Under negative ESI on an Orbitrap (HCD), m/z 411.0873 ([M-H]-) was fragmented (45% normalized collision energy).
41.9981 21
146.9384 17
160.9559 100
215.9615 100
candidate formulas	C14H21FN2O9S (-1.5 ppm), C19H22Cl2N2O4 (-2.6 ppm), C12H21ClN6O6S (+3.4 ppm), C20H17ClF4N2O (-4.8 ppm); 123 CHNOPSFCl formulas within 5 ppm
formula	C19H22Cl2N2O4
precursor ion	C19H21Cl2N2O4-
diagnostic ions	41.9981 = cyanate
rdbe	9
smiles	CCOc1c(Cl)cc(C(=O)NCC(c2ccco2)N2CCOCC2)cc1Cl
